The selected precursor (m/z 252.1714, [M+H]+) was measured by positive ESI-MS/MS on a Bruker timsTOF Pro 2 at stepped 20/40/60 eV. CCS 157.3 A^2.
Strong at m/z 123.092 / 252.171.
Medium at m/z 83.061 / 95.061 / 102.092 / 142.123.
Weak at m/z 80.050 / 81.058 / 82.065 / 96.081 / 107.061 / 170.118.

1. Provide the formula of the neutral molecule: C13H21N3O2
2. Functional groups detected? amide; alcohol; pyrazole
3. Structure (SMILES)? O=C(N1CC(C)(CO)C1)C(C)(C)c1cnn(C)c1
